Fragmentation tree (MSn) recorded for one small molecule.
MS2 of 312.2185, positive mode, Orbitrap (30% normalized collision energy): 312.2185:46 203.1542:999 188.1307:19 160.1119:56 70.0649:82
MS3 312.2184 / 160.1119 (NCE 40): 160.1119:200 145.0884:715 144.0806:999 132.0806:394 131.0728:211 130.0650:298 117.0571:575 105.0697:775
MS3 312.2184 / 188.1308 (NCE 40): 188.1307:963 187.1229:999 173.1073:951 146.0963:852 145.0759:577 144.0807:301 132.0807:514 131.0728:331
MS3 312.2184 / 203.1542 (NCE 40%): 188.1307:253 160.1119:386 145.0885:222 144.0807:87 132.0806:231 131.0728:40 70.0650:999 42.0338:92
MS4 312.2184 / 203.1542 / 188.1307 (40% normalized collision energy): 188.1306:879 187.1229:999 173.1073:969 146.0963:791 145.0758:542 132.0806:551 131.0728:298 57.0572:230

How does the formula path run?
C18H26N5+, minus C7H12N4 gives C11H14N+
C18H26N5+, minus C6H10N3 gives C12H16N2+
C18H26N5+, minus C5H7N3 gives C13H19N2+, minus CH3 gives C12H16N2+
What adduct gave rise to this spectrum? [M+H]+
Predicted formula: C18H25N5
Structure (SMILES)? Cc1cccc(N2CCN(Cc3nnc4n3CCC4)CC2)c1C
